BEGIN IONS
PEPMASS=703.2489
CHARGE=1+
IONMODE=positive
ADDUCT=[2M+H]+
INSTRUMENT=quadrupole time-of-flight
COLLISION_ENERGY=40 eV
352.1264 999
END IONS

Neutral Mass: 351.1195
Formula: C17H16F3N3O2
Fragments: 352.1264 C17H17F3N3O2+
